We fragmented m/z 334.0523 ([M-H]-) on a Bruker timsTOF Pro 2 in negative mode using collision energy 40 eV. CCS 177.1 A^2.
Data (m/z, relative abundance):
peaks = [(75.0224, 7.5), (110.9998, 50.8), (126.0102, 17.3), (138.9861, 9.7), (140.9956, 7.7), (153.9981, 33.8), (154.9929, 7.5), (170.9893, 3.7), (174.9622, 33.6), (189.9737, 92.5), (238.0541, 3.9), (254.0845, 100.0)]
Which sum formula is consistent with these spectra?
C13H18ClNO5S
Suggested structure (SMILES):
CC(C)C(C)(O)CNS(=O)(=O)c1ccc(C(=O)O)c(Cl)c1
